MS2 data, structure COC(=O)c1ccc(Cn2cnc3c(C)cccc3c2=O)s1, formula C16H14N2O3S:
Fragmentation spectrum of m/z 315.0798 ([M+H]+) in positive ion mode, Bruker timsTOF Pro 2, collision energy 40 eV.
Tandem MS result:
155.017 ... 100 <C7H7O2S+> | 127.022 ... 77 <C6H7OS+> | 99.026 ... 6 <C5H7S+> | 97.011 ... 5 <C5H5S+> | 157.012 ... 5 | 111.998 ... 4 <C5H4OS+>
